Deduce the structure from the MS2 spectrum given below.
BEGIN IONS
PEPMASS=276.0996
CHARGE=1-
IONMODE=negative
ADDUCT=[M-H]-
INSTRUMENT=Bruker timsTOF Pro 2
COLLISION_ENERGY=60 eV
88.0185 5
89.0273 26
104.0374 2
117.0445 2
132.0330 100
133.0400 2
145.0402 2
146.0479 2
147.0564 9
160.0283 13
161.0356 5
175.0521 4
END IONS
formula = C13H15N3O4
smiles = CCC(NC(=O)c1ccc2[nH]c(=O)n(C)c2c1)C(=O)O
name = (2S)-2-[(3-methyl-2-oxo-2,3-dihydro-1H-1,3-benzodiazol-5-yl)formamido]butanoic acid
